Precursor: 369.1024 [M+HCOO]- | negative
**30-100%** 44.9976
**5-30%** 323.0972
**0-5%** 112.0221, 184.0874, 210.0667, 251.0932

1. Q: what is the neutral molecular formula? C17H16N4OS
2. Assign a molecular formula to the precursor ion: C18H17N4O3S-
3. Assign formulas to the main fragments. 323.0972 C17H15N4OS-
4. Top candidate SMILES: O=C(NCc1cccs1)NCc1cccnc1-c1cccnc1
5. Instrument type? Orbitrap ID-X
6. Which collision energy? 20% (normalized)
